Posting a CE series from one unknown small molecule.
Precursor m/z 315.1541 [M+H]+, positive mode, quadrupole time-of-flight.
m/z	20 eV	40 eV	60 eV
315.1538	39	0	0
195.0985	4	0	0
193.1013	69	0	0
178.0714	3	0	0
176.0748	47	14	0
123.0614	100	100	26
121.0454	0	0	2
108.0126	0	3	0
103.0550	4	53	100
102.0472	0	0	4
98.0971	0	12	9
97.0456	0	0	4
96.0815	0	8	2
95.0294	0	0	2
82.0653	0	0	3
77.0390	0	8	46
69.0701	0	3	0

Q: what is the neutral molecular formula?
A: C15H23FN2O2S
Q: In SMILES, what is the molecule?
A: CC(NC1CCN(S(C)(=O)=O)CC1C)c1ccccc1F
